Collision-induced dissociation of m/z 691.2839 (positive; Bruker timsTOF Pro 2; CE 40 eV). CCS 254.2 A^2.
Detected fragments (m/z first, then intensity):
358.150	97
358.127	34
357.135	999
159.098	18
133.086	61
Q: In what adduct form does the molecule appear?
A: [2M+Na]+
Q: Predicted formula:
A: C16H22N4O2S
